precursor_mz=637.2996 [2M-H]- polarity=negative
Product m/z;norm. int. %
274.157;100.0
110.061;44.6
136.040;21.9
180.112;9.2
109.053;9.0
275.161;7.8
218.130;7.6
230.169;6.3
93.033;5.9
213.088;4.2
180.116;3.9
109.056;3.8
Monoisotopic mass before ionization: 319.1532. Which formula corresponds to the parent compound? C16H21N3O4. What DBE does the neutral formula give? 8. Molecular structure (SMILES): CCCn1nc(C)c(C(=O)NCc2cc(C(=O)O)c(C)o2)c1C. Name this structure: 5-{[(3,5-dimethyl-1-propyl-1H-pyrazol-4-yl)formamido]methyl}-2-methylfuran-3-carboxylic acid. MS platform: Bruker timsTOF Pro 2. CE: 60 eV. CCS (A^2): 255.4.
